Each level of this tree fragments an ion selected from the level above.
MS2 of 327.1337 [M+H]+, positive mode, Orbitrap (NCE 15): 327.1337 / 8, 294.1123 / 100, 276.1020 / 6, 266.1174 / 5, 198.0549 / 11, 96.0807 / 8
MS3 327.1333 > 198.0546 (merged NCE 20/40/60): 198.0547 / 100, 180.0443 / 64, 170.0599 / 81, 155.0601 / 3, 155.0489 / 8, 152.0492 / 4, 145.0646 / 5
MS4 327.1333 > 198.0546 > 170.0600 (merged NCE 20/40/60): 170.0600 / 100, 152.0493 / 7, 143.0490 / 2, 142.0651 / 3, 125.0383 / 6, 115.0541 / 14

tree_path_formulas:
C18H19N2O4+ -(C6H11NO2)-> C12H8NO2+ -(CO)-> C11H8NO+
What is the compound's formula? C18H18N2O4. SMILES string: c12cccc3c1c(ccc2)C(=O)N(CCCCCC(=O)NO)C3=O. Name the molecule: scriptaid.
